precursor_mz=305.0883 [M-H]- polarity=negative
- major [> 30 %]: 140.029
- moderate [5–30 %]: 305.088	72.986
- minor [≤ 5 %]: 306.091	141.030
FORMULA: C14H15FN4OS
FRAGMENTS: 140.029 C5H6N3S-
GROUPS: urea; benzene ring; aryl fluoride
SMILES: O=C(NCCc1cccc(F)c1)Nc1nnc(C2CC2)s1
INSTRUMENT: Bruker timsTOF Pro 2
COLLISION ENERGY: stepped 20/40/60 eV
CCS: 187.2
